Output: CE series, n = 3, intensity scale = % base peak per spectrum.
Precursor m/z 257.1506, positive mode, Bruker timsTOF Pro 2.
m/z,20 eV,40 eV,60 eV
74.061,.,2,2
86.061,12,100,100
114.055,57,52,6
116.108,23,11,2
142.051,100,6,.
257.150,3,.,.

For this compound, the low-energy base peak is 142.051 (C6H8NO3+) and the high-energy base peak is 86.061 (C4H8NO+).
Adduct: [M+H]+
Fragments: 142.051 C6H8NO3+; 116.108 C6H14NO+; 114.055 C5H8NO2+; 86.061 C4H8NO+
Formula: C12H20N2O4
Smiles: C1(C)COCCN(C(=O)CN2CCOCC2=O)C1
